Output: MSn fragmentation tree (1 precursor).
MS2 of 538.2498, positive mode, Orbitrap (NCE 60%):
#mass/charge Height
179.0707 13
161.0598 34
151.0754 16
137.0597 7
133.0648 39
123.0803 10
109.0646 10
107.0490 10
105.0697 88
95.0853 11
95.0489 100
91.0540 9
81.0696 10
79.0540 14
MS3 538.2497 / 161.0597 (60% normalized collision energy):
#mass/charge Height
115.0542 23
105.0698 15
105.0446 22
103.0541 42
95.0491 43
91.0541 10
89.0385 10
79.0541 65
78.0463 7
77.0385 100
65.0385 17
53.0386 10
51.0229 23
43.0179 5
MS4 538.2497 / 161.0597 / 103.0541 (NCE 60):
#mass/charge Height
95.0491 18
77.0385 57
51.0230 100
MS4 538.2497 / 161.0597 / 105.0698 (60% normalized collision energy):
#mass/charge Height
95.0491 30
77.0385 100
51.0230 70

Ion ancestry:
C23H40NO13+, minus C13H31NO11 gives C10H9O2+, minus C2H2O2 gives C8H7+
C23H40NO13+, minus C13H31NO11 gives C10H9O2+, minus C2O2 gives C8H9+
Q: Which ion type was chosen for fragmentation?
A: [M+NH4]+
Q: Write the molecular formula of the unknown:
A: C23H36O13
Q: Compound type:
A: Terpene glycosides
Q: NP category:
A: Terpenoids / Monoterpenoids / Iridoids monoterpenoids
Q: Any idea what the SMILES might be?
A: CC(=O)OCC1(O)C(O)CC2C(COC3OC(CO)C(O)C(O)C3O)=COC(OC(=O)CC(C)C)C21
